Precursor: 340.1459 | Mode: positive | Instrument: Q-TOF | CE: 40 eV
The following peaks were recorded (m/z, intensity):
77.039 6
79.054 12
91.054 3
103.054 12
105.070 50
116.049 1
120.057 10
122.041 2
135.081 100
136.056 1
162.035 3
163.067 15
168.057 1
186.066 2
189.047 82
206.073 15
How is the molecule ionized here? [M+H]+. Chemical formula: C19H18FN3O2. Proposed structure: COc1cccc(C(C)NC(=O)c2c[nH]nc2-c2ccccc2F)c1.
